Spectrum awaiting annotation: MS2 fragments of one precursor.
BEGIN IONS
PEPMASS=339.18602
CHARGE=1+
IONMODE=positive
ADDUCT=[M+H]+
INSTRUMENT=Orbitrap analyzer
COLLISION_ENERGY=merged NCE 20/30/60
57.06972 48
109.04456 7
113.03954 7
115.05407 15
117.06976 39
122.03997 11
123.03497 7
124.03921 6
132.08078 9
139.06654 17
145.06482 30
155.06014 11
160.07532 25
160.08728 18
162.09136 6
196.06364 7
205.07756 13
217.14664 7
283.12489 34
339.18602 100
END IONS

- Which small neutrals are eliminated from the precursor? C4H8 (butene) to 283.12489
- Molecular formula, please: C21H23FN2O
- Top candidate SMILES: CC(C)(C)c1ccc(C2CC2C(=O)NN=Cc2cccc(F)c2)cc1
